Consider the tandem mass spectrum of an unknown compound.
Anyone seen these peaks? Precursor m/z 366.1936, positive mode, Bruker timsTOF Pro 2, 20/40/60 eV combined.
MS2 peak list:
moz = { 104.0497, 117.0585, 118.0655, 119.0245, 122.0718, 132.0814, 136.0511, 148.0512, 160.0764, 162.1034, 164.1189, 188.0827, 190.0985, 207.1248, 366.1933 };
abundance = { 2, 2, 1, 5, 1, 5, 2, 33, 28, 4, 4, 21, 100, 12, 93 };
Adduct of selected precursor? [M+H]+. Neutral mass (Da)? 365.1852. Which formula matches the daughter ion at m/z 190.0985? C10H12N3O+. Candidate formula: C20H23N5O2. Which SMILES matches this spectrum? c1cc(NC(=O)NC2CC(=O)N(c3ccccc3)C2)cnc1N1CCCC1.
